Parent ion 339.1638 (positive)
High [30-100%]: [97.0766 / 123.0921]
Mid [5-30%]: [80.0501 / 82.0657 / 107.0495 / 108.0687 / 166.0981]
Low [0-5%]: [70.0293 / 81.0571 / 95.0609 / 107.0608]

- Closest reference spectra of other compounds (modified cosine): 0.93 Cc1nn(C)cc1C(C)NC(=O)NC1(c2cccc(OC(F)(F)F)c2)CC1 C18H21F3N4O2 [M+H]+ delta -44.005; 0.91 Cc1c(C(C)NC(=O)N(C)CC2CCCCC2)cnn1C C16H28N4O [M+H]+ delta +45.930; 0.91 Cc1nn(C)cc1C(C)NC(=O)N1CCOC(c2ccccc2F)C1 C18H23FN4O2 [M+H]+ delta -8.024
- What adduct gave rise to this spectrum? [M+H]+
- Candidate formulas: C16H20F2N4O2 (+3.2 ppm), C17H29Cl2FO (-4.2 ppm), C12H27N4O3PS (+7.0 ppm); 44 CHNOPSFCl formulas within 10 ppm
- Elemental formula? C16H20F2N4O2
- Interpreted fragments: 123.0921 C7H11N2+; 107.0495 C7H7O+; 97.0766 C5H9N2+
- Product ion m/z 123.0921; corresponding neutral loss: C9H10F2N2O2
- Are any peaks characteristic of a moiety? 107.0495 = hydroxybenzyl
- Sum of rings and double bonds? 8
- Title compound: 1-{[4-(difluoromethoxy)phenyl]methyl}-3-[1-(1,3-dimethyl-1H-pyrazol-4-yl)ethyl]urea
- Identify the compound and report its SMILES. C(C)(NC(=O)NCc1ccc(OC(F)F)cc1)c1cn(C)nc1C
- Which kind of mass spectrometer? Bruker timsTOF Pro 2
- CE: 60 eV
- CCS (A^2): 167.2
